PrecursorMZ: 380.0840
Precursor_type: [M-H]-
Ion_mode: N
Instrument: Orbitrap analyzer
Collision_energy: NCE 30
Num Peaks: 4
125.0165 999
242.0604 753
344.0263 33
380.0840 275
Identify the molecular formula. C17H20ClN3O3S. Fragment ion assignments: 242.0604 C9H12N3O3S-; 125.0165 C7H6Cl-. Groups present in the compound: lactam; sulfonamide; benzene ring; aryl chloride. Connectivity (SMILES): CN1CCCn2cc(S(=O)(=O)NCCc3ccc(Cl)cc3)cc2C1=O. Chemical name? N-[2-(4-CHLOROPHENYL)ETHYL]-2-METHYL-1-OXO-1H,2H,3H,4H,5H-PYRROLO[1,2-A][1,4]DIAZEPINE-8-SULFONAMIDE.
